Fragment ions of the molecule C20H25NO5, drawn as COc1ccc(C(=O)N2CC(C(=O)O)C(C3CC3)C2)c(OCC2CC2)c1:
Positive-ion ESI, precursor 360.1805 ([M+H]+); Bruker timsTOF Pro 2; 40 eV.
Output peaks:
#1 mz=133.028; intensity=3; ion=C8H5O2+
#2 mz=138.092; intensity=5; ion=C8H12NO+
#3 mz=151.039; intensity=100; ion=C8H7O3+
#4 mz=156.102; intensity=12; ion=C8H14NO2+
#5 mz=163.039; intensity=9; ion=C9H7O3+
#6 mz=205.087; intensity=2; ion=C12H13O3+
CCS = 186.9
